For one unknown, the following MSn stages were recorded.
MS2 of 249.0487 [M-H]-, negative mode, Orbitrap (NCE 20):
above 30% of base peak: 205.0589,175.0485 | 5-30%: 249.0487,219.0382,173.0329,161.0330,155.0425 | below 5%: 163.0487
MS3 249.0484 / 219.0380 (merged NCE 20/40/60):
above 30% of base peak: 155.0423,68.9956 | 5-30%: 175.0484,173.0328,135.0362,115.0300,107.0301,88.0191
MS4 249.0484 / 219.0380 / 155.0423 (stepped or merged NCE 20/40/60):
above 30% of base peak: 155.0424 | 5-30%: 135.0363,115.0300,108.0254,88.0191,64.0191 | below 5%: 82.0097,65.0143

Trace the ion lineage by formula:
C9H8F3N2O3-, minus CH2O gives C8H6F3N2O2-, minus CHFO2 gives C7H5F2N2-
1. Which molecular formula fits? C9H9F3N2O3
2. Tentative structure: O=C(O)Cn1nc(C(F)(F)F)c2c1CCOC2
